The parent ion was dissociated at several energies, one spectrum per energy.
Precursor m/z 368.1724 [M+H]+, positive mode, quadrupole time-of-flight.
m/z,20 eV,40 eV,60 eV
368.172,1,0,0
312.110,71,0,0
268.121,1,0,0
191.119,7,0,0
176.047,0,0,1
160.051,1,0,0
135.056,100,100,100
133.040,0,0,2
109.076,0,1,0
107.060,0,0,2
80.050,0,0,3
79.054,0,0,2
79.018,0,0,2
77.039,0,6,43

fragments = 312.110 C15H14N5O3+; 135.056 C7H7N2O+; 77.039 C6H5+
formula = C19H21N5O3
smiles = CC(C)(C)n1nc(C(=O)Nc2ccc(-c3noc(=O)[nH]3)cc2)cc1C1CC1
name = 1-tert-butyl-5-cyclopropyl-N-[4-(5-oxo-4,5-dihydro-1,2,4-oxadiazol-3-yl)phenyl]-1H-pyrazole-3-carboxamide
